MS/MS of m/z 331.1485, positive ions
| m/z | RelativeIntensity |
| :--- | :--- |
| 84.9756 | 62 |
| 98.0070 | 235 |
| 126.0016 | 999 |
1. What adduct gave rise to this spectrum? [M+H]+
2. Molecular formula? C18H22N2O2S
3. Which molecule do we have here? 4-(2,5-dimethylphenoxy)-1-(2-methyl-1,3-thiazole-4-carbonyl)piperidine
4. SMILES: Cc1ccc(C)c(OC2CCN(C(=O)c3csc(C)n3)CC2)c1
5. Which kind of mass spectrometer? Bruker timsTOF Pro 2
6. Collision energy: 60 eV
7. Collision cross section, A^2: 183.5
